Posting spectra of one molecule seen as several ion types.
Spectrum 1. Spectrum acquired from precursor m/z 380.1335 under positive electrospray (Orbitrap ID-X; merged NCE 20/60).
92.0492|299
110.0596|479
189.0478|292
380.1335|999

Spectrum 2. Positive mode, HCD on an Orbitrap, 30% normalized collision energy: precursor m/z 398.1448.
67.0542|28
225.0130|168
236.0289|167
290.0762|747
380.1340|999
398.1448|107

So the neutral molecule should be 397.1368 from 380.1335 as [M+H-H2O]+, 397.1375 from 398.1448 as [M+H]+.
{"formula": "C20H20FN5OS", "fragments": "from the [M+H-H2O]+ precursor, 92.0492 C6H6N+", "smiles": "Cc1cccc(NCC2CCCN2C(=O)c2csc(-c3ncccc3F)n2)n1"}
